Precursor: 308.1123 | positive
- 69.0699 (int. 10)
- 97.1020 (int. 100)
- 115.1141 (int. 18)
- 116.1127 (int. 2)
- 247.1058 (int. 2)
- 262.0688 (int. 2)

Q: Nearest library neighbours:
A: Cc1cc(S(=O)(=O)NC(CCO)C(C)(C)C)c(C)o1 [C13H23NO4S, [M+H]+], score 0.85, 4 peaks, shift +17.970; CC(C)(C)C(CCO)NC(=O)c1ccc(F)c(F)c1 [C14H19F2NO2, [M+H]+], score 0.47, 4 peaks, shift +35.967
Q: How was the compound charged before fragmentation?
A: [M+H]+
Q: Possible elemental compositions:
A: C13H19F2NO3S (-1.1 ppm), C11H13F4N5O (-2.0 ppm), C11H16F3N5S (-9.2 ppm), C16H15F2NO3 (+9.8 ppm); 40 CHNOPSFCl formulas within 10 ppm
Q: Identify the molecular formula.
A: C13H19F2NO3S
Q: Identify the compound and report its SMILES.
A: C(C)(C)(C)C(CCO)NS(=O)(=O)c1ccc(F)c(F)c1
Q: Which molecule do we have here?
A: 3,4-difluoro-N-(1-hydroxy-4,4-dimethylpentan-3-yl)benzene-1-sulfonamide
Q: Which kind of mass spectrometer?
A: Bruker timsTOF Pro 2
Q: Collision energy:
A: 20 eV
Q: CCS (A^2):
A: 162.2
